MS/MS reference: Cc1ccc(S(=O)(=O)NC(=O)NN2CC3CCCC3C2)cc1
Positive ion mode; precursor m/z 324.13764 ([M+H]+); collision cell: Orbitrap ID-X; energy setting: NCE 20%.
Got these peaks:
low (≤ 5 %):
172.04279 [C7H10NO2S+]; 109.06473; 119.06031 [C7H7N2+]
mid (5–30 %):
153.10211 [C8H13N2O+]; 168.11308 [C8H14N3O+]; 155.01598 [C7H7O2S+]; 125.10717 [C7H13N2+]; 169.12089 [C8H15N3O+]
high (> 30 %):
127.12282 [C7H15N2+]; 110.09631 [C7H12N+]; 324.13742 [C15H22N3O3S+]
